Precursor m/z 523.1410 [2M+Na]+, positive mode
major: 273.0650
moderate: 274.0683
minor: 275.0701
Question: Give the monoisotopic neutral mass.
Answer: 250.0754
Question: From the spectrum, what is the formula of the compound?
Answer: C12H11FN2O3
Question: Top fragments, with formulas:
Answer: 273.0650 C12H11FN2NaO3+
Question: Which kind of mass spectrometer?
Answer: Bruker timsTOF Pro 2
Question: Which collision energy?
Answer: 20 eV
Question: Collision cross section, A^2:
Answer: 214.9
